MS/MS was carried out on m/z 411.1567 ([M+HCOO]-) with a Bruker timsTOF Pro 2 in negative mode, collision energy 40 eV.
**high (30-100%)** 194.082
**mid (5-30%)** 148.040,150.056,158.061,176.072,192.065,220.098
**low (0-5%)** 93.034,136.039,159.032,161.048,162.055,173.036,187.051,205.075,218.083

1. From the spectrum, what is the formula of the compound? C21H22N2O4
2. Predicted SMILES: Cc1ccccc1-c1cnc(COc2cccc(C(=O)NCC(C)O)c2)o1
3. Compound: N-(2-hydroxypropyl)-3-{[5-(2-methylphenyl)-1,3-oxazol-2-yl]methoxy}benzamide
